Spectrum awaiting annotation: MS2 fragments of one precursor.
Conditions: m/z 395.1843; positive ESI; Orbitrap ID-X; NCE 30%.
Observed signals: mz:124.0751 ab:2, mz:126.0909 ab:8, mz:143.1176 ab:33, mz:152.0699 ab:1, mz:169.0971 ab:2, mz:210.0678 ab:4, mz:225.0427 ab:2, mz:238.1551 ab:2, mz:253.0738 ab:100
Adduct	[M+H]+
Formula	C19H27ClN4O3
Smiles	C(=O)(NC1CCN(c2cc(Cl)ccc2OC)C1)N1CCC(CC(N)=O)CC1
